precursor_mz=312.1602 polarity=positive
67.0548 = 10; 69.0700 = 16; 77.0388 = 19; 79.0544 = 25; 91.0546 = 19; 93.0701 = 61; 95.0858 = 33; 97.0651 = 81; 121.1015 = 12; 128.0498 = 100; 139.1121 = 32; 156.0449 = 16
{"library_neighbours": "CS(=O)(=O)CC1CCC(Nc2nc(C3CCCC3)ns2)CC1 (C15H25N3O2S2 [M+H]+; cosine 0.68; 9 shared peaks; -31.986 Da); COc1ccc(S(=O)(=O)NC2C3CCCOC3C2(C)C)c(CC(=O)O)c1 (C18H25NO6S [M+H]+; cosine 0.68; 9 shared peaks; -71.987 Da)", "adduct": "[M+H]+", "formula": "C19H21NO3", "smiles": "CC1(C)C2OCCCC2C1OC(=O)c1nccc2ccccc12", "name": "8,8-dimethyl-2-oxabicyclo[4.2.0]octan-7-yl isoquinoline-1-carboxylate", "instrument": "Bruker timsTOF Pro 2", "collision_energy": "40 eV", "ccs": "170.6"}
